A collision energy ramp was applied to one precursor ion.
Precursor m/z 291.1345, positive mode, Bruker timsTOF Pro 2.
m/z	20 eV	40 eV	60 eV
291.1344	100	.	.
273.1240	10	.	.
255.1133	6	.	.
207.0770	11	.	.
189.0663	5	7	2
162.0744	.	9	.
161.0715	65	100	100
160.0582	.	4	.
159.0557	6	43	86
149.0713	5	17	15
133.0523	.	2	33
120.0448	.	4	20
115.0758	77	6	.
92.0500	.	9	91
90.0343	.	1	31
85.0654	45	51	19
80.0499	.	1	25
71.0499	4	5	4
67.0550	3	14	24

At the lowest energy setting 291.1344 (C15H19N2O4+) is the base peak; at the highest, 161.0715 (C9H9N2O+) is.
Q: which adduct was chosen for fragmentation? [M+H]+
Q: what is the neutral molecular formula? C15H18N2O4
Structural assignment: Cc1nc2c(NC(=O)COCC3CCCO3)cccc2o1
What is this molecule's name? N-(2-methyl-1,3-benzoxazol-4-yl)-2-[(oxolan-2-yl)methoxy]acetamide
